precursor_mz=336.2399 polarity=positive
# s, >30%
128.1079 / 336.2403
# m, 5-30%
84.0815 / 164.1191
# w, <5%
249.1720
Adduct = [M+H]+
Formula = C17H29N5O2
Precursor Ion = C17H30N5O2+
Smiles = Cn1nccc1N1CCCC(NC(=O)C(C)(C)N2CCOCC2)C1
Instrument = Bruker timsTOF Pro 2
Collision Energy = 20/40/60 eV combined
Ccs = 176.0
